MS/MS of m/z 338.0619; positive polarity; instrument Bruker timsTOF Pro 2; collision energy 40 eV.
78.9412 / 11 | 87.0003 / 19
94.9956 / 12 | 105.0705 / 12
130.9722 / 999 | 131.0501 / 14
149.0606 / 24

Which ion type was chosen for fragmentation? [M+H]+. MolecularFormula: C16H16ClNO3S. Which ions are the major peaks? 130.9722 C5H4ClS+. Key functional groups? carboxylic acid, amide, benzene ring, thiophene, aryl chloride. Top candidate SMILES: CN(Cc1ccc(Cl)s1)C(=O)CCc1ccc(C(=O)O)cc1.
